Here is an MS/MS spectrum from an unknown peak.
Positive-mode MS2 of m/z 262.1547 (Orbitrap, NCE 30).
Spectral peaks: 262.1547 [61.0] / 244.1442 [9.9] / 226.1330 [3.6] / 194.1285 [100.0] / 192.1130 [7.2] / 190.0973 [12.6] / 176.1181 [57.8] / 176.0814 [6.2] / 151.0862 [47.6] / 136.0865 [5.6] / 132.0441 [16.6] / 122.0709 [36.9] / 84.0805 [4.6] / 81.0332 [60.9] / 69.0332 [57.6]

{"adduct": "[M+H]+", "neutral_mass": "261.1477", "precursor_ion": "C14H20N3O2+", "fragments": "194.1285 C10H16N3O+, 176.1181 C10H14N3+, 151.0862 C8H11N2O+, 81.0332 C5H5O+, 69.0332 C4H5O+", "formula": "C14H19N3O2", "rdbe": "7", "groups": "amide, alcohol, pyridine, piperidine", "smiles": "O=C(Nc1cccnc1N1CCC(O)CC1)C1CC1"}
